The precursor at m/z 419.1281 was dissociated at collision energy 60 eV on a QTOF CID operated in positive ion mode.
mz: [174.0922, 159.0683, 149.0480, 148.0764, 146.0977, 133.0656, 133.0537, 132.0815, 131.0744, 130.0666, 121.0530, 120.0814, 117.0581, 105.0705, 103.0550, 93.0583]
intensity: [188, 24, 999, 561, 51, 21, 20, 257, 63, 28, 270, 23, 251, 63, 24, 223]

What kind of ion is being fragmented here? [M+H]+
So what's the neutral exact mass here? 418.1199
Q: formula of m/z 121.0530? C7H7NO+
Single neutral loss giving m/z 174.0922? C9H11NO5S
Provide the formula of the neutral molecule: C20H22N2O6S
Compute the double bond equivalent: 11
Best-matching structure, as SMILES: COC(=O)c1ccc(C)c(NS(=O)(=O)c2ccc3c(c2)CC(C)N3C(C)=O)c1O
